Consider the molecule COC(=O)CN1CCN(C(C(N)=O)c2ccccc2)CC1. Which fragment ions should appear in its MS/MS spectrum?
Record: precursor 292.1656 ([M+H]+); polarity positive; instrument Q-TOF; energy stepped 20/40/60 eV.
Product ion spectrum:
strong (>30%): 247.145 [C14H19N2O2+] 292.166 [C15H22N3O3+] 106.066 [C7H8N+] 99.092 [C5H11N2+]
medium (5-30%): 156.090 [C7H12N2O2+] 97.077 [C5H9N2+] 79.055 [C6H7+] 159.114 [C7H15N2O2+] 91.055 [C7H7+] 134.061 [C8H8NO+] 84.069 [C4H8N2+] 105.071 83.061 [C4H7N2+] 77.039 [C6H5+] 70.066 [C4H8N+]
weak (<5%): 174.116 [C11H14N2+] 116.071 [C5H10NO2+] 232.145 [C13H18N3O+] 143.082 [C6H11N2O2+] 132.082 [C9H10N+]
